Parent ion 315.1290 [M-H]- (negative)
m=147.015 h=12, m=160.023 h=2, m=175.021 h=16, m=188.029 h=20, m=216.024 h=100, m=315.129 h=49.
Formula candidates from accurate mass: C12H23ClF2N2O3 (-0.8 ppm), C16H20N4OS (+1.6 ppm), C13H21FN4O2S (-2.1 ppm), C13H18F6N2 (-3.6 ppm); 43 CHNOPSFCl formulas within 10 ppm
Molecular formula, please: C16H20N4OS
Interpreted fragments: 216.024 C10H6N3OS-; 188.029 C9H6N3S-
Mass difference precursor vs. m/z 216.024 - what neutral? C6H13N
Structure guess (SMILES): CC1CCCN(C(=O)CSc2nnc(-c3ccccc3)[nH]2)C1
MS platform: Bruker timsTOF Pro 2
Which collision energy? stepped 20/40/60 eV
CCS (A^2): 175.8
